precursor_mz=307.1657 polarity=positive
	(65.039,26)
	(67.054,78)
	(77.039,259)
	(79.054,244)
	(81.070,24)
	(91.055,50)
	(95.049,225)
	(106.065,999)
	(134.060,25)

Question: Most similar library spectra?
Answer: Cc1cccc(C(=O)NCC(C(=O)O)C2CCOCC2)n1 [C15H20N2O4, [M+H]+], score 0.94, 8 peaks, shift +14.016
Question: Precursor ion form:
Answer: [M+H]+
Question: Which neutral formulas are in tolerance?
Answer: C16H22N2O4 (+1.5 ppm), C11H22F4N2O3 (+5.8 ppm), C17H23FN2S (+6.0 ppm), C16H23ClN4 (-8.8 ppm); 24 CHNOPSFCl formulas within 10 ppm
Question: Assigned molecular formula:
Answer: C16H22N2O4
Question: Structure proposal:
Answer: CCc1ccnc(C(=O)NCC(C(=O)O)C2CCOCC2)c1
Question: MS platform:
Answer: Bruker timsTOF Pro 2
Question: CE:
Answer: 60 eV
Question: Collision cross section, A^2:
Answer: 175.9
